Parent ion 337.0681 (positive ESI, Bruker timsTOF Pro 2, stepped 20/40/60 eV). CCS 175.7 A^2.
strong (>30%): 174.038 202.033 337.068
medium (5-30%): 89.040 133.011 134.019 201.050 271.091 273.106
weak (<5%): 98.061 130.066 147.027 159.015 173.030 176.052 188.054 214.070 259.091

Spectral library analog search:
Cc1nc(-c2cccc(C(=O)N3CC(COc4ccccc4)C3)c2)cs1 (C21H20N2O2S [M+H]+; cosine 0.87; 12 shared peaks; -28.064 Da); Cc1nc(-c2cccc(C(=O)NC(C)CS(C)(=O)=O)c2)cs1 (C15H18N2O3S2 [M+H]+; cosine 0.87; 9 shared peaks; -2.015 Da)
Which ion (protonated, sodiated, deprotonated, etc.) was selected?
[M+H]+
Neutral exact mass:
336.0602
Give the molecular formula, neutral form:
C15H16N2O3S2
Propose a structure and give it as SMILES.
Cc1nc(-c2ccc(C(=O)N(C)C3CS(=O)(=O)C3)cc2)cs1
